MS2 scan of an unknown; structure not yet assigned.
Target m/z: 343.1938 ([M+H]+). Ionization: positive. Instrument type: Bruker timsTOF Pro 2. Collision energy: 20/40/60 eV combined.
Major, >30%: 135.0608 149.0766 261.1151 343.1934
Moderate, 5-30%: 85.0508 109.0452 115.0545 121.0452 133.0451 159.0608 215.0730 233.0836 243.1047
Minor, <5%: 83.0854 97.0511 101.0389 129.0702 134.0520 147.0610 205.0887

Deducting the [M+H]+ adduct from the precursor gives 343.1938 - 1.0073 = 342.1865 Da.
For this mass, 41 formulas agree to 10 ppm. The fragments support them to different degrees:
C16H24F2N4O2 -0.6 ppm, 65%
C19H23FN4O +2.7 ppm, 98%
C19H31FS2 +4.1 ppm, 72%
C16H27FN4OS -7.1 ppm, 65%
C12H20F2N10 +7.2 ppm, 71%
The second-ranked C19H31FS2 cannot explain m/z 85.0508, whereas C19H23FN4O assigns it as C2H5N4+.
Taking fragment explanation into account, C19H23FN4O ranks highest (+2.7 ppm; RDBE 10).
Peak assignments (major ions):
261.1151 C13H14FN4O+, loss of C6H10
243.1047 C13H12FN4+, loss of C6H12O
233.0836 C11H10FN4O+, loss of C8H14
215.0730 C11H8FN4+, loss of C8H16O
149.0766 C10H10F+, loss of C9H14N4O
135.0608 C9H8F+, loss of C10H16N4O
121.0452 C8H6F+, loss of C11H18N4O
109.0452 C7H6F+, loss of C12H18N4O; fluorobenzyl
85.0508 C2H5N4+, loss of C17H19FO
Result: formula C19H23FN4O, SMILES O=C(Nc1ncn(C2CCCCC2)n1)C1(c2cccc(F)c2)CCC1
